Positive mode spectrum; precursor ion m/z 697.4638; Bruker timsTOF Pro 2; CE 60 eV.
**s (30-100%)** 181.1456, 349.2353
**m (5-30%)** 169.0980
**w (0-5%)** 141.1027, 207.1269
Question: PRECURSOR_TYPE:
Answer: [2M+H]+
Question: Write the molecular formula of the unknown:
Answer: C17H28N6O2
Question: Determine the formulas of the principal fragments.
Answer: 349.2353 C17H29N6O2+; 181.1456 C9H17N4+; 169.0980 C8H13N2O2+
Question: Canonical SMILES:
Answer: CC(C)N1CCC(NC(=O)N2CCn3c(nnc3C(C)(C)C)C2)C1=O
